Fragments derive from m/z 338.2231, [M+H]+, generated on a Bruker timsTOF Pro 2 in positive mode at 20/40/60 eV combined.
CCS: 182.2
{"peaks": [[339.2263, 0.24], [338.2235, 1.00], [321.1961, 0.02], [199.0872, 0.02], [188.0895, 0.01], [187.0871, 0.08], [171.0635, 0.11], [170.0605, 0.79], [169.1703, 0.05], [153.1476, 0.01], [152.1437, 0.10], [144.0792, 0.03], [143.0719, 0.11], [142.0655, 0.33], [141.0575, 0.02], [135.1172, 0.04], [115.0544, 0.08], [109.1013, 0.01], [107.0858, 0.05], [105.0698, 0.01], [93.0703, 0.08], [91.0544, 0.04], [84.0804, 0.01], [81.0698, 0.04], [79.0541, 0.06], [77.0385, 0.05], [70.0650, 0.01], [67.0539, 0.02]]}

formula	C21H27N3O
smiles	N1(C(=O)Cc2ccc3cnccc3c2)CCCCC1C1(CN)CCC1
